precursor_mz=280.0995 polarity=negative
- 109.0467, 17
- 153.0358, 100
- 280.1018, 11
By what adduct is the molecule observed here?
[M-H]-
Anyone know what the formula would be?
C14H16FNO4
What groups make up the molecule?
carboxylic acid; amide; benzene ring; morpholine; aryl fluoride
2D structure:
C1COC(CC(=O)O)CN1C(=O)c1cc(F)ccc1C
MS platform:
Bruker timsTOF Pro 2
CE:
20 eV
CCS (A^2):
172.6
